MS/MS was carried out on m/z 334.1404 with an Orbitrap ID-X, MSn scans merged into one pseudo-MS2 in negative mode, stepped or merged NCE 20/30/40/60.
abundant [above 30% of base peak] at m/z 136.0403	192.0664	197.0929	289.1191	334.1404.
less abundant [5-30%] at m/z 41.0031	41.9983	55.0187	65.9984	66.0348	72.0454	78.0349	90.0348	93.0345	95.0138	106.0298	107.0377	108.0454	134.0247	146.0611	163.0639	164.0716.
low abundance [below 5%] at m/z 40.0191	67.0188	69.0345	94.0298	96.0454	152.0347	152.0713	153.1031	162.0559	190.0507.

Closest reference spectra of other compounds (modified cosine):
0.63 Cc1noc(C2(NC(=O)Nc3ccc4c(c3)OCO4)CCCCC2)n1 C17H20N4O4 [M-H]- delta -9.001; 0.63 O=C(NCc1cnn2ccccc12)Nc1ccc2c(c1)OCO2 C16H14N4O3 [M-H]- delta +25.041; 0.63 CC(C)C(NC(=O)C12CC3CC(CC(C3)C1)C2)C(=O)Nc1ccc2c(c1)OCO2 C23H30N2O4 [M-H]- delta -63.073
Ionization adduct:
[M-H]-
Formulas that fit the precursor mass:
C12H25F3NO4P (+1.0 ppm), C16H21N3O5 (-1.3 ppm), C16H24ClF2NO2 (+3.9 ppm), C13H22FN3O6 (-4.7 ppm); 21 CHNOPSFCl formulas within 5 ppm
Based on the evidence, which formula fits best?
C16H21N3O5
Annotated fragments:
289.1191 C15H17N2O4-, 197.0929 C9H13N2O3-, 192.0664 C10H10NO3-, 164.0716 C9H10NO2-, 136.0403 C7H6NO2-, 134.0247 C7H4NO2-, 107.0377 C6H5NO-, 95.0138 C5H3O2-
From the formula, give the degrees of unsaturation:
8
Tentative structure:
CC(C(=O)Nc1ccc2c(c1)OCO2)N1CCCC(O)(C(N)=O)C1
